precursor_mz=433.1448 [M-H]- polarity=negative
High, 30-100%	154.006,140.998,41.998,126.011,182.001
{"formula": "C21H24ClFN4O3", "fragments": "182.001 C8H5ClNO2-, 41.998 CNO-", "diagnostic_ions": "41.998 = cyanate", "smiles": "CC1CN(Cc2ccc(F)cc2)CCN1C(=O)COc1ccc(Cl)cc1NC(N)=O", "instrument": "Orbitrap ID-X", "collision_energy": "60% (normalized)"}
